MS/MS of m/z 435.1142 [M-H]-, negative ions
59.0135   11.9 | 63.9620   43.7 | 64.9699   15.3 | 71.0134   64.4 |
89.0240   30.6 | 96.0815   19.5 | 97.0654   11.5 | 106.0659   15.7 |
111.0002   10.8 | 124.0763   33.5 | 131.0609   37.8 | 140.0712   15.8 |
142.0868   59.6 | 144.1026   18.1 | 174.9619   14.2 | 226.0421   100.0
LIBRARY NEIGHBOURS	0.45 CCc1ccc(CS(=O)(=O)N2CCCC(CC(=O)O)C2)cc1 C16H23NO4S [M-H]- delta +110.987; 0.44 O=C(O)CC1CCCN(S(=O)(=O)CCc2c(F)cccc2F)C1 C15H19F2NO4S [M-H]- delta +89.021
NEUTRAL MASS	436.1224
FORMULA	C21H25ClN2O4S
CLASS	Fatty acids and conjugates
GROUPS	carboxylic acid, secondary amine, aniline nitrogen, sulfonamide, benzene ring, aryl chloride
SMILES	Clc1ccc2c(c1)S(=O)(=O)N(C)c1ccccc1C2NCCCCCCC(=O)O
NAME	Tianeptine
INSTRUMENT	Orbitrap ID-X
COLLISION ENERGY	NCE 60%
